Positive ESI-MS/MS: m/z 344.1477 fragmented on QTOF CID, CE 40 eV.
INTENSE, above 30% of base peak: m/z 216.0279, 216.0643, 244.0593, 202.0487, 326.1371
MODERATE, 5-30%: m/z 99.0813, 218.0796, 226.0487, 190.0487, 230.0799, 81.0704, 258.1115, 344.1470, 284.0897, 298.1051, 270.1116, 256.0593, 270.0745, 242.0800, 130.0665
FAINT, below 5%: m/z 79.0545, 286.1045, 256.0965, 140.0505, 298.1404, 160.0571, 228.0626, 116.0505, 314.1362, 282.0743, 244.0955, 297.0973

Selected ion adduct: [M+H]+
What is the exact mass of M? 343.1395
Determine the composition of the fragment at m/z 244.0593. C11H9F3NO2+
Anyone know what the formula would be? C17H20F3NO3
Structure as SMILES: CC1COCCC1C(=O)N1CCCc2cc(OC(F)(F)F)ccc21
